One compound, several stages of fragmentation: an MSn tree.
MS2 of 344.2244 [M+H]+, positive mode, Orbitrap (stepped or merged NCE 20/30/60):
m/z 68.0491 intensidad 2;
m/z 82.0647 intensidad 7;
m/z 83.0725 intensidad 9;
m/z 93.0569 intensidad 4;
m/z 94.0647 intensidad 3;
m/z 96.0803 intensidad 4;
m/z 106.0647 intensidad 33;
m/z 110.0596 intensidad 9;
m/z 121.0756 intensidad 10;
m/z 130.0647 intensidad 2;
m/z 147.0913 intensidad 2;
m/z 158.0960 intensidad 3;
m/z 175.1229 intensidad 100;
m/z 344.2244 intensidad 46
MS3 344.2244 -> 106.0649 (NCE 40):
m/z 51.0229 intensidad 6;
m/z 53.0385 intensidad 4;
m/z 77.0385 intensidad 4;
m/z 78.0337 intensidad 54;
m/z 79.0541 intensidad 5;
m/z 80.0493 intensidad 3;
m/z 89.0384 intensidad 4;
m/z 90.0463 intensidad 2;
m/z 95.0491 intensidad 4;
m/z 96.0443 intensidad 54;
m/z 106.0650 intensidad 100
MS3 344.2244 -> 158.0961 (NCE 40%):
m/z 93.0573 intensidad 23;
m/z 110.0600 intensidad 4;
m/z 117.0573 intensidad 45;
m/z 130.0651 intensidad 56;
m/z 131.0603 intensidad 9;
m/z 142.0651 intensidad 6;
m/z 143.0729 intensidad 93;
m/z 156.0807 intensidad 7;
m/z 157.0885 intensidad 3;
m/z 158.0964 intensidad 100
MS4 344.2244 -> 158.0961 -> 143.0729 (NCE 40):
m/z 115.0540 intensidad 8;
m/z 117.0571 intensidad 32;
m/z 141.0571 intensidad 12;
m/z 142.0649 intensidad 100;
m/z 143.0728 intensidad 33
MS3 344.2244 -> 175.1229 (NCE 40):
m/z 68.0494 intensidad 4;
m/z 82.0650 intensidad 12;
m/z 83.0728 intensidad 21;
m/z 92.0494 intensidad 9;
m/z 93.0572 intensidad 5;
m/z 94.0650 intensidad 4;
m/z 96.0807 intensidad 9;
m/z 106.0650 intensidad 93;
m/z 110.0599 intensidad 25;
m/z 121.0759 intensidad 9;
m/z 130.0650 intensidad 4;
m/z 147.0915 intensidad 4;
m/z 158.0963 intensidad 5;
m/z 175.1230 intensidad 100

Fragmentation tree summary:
C19H27FN5+ -(C12H19FN4)-> C7H8N+
C19H27FN5+ -(C8H15FN4)-> C11H12N+ -(CH3)-> C10H9N+
C19H27FN5+ -(C8H12FN3)-> C11H15N2+
{"formula": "C19H26FN5", "smiles": "CC(C)c1ncnc(N(C)C2CCCN(Cc3ccccn3)C2)c1F"}
